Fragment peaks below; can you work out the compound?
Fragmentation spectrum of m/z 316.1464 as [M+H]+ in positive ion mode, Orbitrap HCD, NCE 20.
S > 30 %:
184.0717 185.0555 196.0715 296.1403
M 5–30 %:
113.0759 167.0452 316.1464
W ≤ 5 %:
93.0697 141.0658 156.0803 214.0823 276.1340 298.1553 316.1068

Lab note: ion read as [M+H]+, so M = 316.1464 - 1.0073 = 315.1391 Da.
Mass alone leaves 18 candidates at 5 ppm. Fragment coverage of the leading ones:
C12H21F4N3S -0.3 ppm, 86%
C10H18FN9S +0.4 ppm, 56%
C14H19F2N3O3 -1.0 ppm, 86%
C9H20ClF2N7O +1.7 ppm, 37%
C15H23FNO3P -2.6 ppm, 37%
While C14H19F2N3O3 and C12H21F4N3S explain an equal share of the peaks, the assignment goes to C14H19F2N3O3 (-1.0 ppm, RDBE 6).
Peak-by-peak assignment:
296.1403 C14H19FN3O3+, loss of hydrogen fluoride (FH)
196.0715 C8H10N3O3+, loss of C6H10F2
184.0717 C7H10N3O3+, loss of C7H10F2
167.0452 C7H7N2O3+, loss of C7H13F2N
113.0759 C7H10F+, loss of C7H10FN3O3
Candidate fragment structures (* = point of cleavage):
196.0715 *CNC(=O)N1CC2C(=O)NC(=O)C2C1
184.0717 *NC(=O)N1CC2C(=O)NC(=O)C2C1
167.0452 *C(=O)N1CC2C(=O)NC(=O)C2C1
ID: O=C1NC(=O)C2CN(C(=O)NCC3CCCCC3(F)F)CC12  FORMULA: C14H19F2N3O3
